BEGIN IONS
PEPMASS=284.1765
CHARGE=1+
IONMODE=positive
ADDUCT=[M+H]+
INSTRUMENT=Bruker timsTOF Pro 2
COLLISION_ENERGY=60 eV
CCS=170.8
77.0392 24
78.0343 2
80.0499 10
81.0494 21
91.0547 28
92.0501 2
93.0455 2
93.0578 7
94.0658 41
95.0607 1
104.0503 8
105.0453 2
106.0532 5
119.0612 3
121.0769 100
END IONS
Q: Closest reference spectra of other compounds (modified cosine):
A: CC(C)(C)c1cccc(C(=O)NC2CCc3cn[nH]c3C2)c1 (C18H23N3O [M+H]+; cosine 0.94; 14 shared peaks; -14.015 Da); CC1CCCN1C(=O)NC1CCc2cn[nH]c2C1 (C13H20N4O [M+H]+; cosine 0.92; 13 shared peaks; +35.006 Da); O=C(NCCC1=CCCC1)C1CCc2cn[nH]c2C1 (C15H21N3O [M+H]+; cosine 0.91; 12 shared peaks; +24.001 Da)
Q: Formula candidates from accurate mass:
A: C9H23ClFN7 (+1.7 ppm), C17H21N3O (+2.7 ppm), C15H26NO2P (-3.2 ppm), C7H22FN9S (-3.8 ppm), C14H25N3OS (-9.2 ppm); 14 CHNOPSFCl formulas within 10 ppm
Q: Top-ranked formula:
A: C17H21N3O
Q: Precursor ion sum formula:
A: C17H22N3O+
Q: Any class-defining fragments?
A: 91.0547 = benzyl/tropylium, 77.0392 = phenyl
Q: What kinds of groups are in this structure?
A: amide; benzene ring; pyrazole
Q: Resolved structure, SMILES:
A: c1ccccc1C(CC)C(=O)NC1CCc2cn[nH]c2C1
Q: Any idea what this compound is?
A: 2-phenyl-N-(4,5,6,7-tetrahydro-1H-indazol-6-yl)butanamide
